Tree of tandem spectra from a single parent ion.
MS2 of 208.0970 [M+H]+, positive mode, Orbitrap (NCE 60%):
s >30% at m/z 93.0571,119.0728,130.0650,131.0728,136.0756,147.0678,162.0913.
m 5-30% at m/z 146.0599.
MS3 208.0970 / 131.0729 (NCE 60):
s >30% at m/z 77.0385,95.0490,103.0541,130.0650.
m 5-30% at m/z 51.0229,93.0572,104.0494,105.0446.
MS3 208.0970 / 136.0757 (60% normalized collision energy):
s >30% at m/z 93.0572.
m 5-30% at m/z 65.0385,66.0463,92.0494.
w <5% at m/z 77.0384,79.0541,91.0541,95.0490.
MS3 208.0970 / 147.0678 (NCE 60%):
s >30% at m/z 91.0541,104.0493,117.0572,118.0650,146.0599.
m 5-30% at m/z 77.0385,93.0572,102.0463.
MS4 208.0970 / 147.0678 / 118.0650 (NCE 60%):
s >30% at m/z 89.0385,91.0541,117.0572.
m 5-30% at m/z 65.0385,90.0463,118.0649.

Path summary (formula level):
C11H14NO3+, minus C2H5O3 gives C9H9N+
C11H14NO3+, minus C3H4O2 gives C8H10NO+
C11H14NO3+, minus C2H5O2 gives C9H9NO+, minus CHO gives C8H8N+
1. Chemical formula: C11H13NO3
2. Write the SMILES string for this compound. OC(=O)C1CCc2ccc(OC)cc2N1
3. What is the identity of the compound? 7-Methoxy-1,2,3,4-tetrahydroquinoline-2-carboxylic acid
